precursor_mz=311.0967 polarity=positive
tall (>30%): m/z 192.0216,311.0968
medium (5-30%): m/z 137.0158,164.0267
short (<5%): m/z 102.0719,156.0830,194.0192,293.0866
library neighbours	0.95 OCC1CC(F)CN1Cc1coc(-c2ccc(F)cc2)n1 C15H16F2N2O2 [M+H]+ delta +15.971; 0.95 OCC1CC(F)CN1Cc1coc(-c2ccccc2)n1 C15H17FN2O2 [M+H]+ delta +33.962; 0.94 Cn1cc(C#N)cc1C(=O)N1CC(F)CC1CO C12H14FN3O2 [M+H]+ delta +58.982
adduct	[M+H]+
neutral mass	310.0884
formula	C15H16ClFN2O2
precursor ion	C15H17ClFN2O2+
fragments	293.0866 C15H15ClFN2O+; 192.0216 C10H7ClNO+; 164.0267 C9H7ClN+
groups	alcohol; tertiary amine; benzene ring; pyrrolidine; aryl chloride
smiles	OCC1CC(F)CN1Cc1coc(-c2cccc(Cl)c2)n1
instrument	Bruker timsTOF Pro 2
collision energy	20 eV
ccs	173.7
